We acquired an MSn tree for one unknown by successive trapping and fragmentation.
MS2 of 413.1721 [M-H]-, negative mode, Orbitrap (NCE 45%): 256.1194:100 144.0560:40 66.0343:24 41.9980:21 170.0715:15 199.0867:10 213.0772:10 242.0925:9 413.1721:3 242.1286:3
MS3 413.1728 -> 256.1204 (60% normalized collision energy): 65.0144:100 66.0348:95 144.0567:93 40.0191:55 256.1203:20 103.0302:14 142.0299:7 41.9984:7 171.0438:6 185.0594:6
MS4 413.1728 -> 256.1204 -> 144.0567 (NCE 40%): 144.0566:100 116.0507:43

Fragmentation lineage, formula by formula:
C23H21N6O2- -(C10H7NO)-> C13H14N5O- -(C5H8N2O)-> C8H6N3-
Suggest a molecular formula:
C23H22N6O2
Putative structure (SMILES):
O=C(Cc1c[nH]c2ccccc12)N1CCN(C(=O)c2cc(-c3ccncc3)n[nH]2)CC1
Which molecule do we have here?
2-(1H-INDOL-3-YL)-1-{4-[5-(PYRIDIN-4-YL)-1H-PYRAZOLE-3-CARBONYL]PIPERAZIN-1-YL}ETHAN-1-ONE
